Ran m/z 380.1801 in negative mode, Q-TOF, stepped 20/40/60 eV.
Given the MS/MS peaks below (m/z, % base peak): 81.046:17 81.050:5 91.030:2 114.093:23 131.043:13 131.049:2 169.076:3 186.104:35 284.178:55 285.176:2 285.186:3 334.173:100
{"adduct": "[M+HCOO]-", "precursor_ion": "C19H24F2N3O3-", "formula": "C18H23F2N3O", "smiles": "CC(C)CCC(=O)NC(Cc1nccn1C(F)F)c1ccccc1"}
